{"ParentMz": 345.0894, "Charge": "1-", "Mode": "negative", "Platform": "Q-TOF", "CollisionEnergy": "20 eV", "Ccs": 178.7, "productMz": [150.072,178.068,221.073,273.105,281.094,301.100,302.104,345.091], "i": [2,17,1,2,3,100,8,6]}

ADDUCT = [M-H]-
PRECURSOR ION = C17H14FN2O5-
FORMULA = C17H15FN2O5
SMILES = O=C(O)c1ccc(CNC(=O)c2cc(N3CCCC3=O)ccc2F)o1
